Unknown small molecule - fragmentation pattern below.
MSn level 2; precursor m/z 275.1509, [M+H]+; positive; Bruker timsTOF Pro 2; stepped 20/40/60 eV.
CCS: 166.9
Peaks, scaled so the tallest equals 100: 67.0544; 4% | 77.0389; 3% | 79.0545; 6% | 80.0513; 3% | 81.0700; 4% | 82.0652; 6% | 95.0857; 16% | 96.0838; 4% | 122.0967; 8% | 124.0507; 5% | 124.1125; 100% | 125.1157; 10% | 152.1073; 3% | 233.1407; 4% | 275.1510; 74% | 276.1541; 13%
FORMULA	C14H18N4O2
RDBE	8
SMILES	Cc1nc(-c2noc(C34CCCCC3NCC4)n2)co1
